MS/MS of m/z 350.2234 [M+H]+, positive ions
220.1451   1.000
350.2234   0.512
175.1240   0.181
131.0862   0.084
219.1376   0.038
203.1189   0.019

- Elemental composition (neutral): C22H27N3O
- Which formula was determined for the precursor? C22H28N3O+
- SMILES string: Cc1cccc2c1CCC2NC(=O)N1CCCCCC1c1ccncc1
- Molecule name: N-(4-methyl-2,3-dihydro-1H-inden-1-yl)-2-(pyridin-4-yl)azepane-1-carboxamide
- Instrument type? Bruker timsTOF Pro 2
- Collision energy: 20 eV
- CCS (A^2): 194.8
